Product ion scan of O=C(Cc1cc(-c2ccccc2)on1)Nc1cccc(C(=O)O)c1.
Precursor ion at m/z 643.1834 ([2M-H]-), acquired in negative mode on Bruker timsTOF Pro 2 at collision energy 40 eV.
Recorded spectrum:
strong (>30%): 321.088 [C18H13N2O4-]
medium (5-30%): 158.061 [C10H8NO-] 162.019 [C8H4NO3-] 277.099 [C17H13N2O2-]
weak (<5%): 233.108 [C16H13N2-]
Collision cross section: 244.0
